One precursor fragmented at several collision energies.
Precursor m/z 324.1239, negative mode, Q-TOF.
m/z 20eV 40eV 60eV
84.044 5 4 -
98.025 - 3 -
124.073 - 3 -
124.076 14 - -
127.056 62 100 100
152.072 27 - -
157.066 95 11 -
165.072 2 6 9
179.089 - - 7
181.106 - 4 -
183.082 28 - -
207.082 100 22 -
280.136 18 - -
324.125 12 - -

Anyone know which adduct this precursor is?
[M-H]-
What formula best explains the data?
C19H19NO4
Output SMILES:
O=C(O)C1(C(=O)N2CC(OCc3cccc4ccccc34)C2)CC1
